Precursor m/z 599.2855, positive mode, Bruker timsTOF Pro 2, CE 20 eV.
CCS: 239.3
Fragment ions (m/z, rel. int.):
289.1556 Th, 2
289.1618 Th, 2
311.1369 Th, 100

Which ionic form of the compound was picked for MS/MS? [2M+Na]+. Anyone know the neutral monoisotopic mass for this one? 288.1474. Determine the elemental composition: C16H20N2O3. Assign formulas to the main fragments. 311.1369 C16H20N2NaO3+.
